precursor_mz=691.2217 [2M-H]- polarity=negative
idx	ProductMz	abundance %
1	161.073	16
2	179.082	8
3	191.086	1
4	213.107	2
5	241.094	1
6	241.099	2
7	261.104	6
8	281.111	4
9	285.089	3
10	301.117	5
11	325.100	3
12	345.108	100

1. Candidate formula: C15H17F3N2O4
2. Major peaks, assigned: 301.117 C14H16F3N2O2-, 281.111 C14H15F2N2O2-, 261.104 C14H14FN2O2-, 179.082 C9H11N2O2-
3. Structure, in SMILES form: CC(C)c1cc(C(=O)N2CC(C(=O)O)C(C(F)(F)F)C2)cc(O)n1
4. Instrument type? Bruker timsTOF Pro 2
5. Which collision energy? 40 eV
6. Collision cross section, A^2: 241.4
